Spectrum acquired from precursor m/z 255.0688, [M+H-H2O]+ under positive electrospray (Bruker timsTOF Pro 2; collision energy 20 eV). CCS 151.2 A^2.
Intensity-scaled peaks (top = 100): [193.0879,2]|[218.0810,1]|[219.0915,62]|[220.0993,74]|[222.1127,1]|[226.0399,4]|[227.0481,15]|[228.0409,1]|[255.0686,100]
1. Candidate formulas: C15H13ClN2O (+1.6 ppm), C9H17FO6S (-3.3 ppm), C9H14F2O7 (+4.9 ppm), C9H18Cl2N2O3 (+9.7 ppm); 32 CHNOPSFCl formulas within 10 ppm
2. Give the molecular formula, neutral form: C15H13ClN2O
3. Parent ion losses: Cl (a chlorine radical) to 220.0993; ClH (hydrogen chloride) to 219.0915
4. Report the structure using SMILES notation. N#Cc1ccccc1CNc1cc(CO)ccc1Cl
5. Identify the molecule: 2-({[2-chloro-5-(hydroxymethyl)phenyl]amino}methyl)benzonitrile
